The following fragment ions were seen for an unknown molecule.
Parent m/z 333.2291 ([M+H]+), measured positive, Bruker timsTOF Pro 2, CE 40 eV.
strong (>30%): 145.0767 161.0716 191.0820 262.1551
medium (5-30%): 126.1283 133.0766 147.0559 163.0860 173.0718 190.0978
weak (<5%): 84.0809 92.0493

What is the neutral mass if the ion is [M+H]+? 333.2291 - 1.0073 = 332.2218 Da.
Within 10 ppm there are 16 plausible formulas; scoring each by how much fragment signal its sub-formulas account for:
C18H28N4O2 +1.8 ppm, 85%
C13H29ClN8 +4.4 ppm, 16%
C13H28F4N4O +5.7 ppm, 10%
C11H25FN10O +6.4 ppm, 19%
C14H24N10 +9.9 ppm, 30%
The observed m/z 191.0820 matches C10H11N2O2+, which is contained in C18H28N4O2 and absent from C14H24N10.
The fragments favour C18H28N4O2 (+1.8 ppm; RDBE 7).
Fragment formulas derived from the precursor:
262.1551 C14H20N3O2+, loss of pyrrolidine (C4H9N)
191.0820 C10H11N2O2+, loss of C8H18N2
173.0718 C10H9N2O+, loss of C8H20N2O
163.0860 C9H11N2O+, loss of C9H18N2O
161.0716 C9H9N2O+, loss of C9H20N2O
147.0559 C8H7N2O+, loss of C10H22N2O
145.0767 C9H9N2+, loss of C9H20N2O2
133.0766 C8H9N2+, loss of C10H20N2O2
126.1283 C8H16N+, loss of C10H13N3O2
Our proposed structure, CCC(CNC(=O)c1cccnc1N1CCOCC1)N1CCCC1, matches the formula C18H28N4O2.
